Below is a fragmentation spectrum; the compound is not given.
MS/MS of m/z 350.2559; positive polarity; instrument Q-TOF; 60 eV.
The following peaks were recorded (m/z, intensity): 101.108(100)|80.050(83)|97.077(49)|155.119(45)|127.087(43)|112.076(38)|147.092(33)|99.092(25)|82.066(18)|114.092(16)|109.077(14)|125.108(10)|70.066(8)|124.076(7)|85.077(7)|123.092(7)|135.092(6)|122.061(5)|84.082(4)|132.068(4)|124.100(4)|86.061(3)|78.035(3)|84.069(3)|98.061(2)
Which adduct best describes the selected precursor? [M+H]+. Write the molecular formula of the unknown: C18H31N5O2. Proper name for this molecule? 3-[(2S,4R)-2-(4,5-dimethyl-1H-imidazol-2-yl)-4-methoxypyrrolidin-1-yl]-1-(4-methylpiperazin-1-yl)propan-1-one. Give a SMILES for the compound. COC1CC(c2nc(C)c(C)[nH]2)N(CCC(=O)N2CCN(C)CC2)C1.
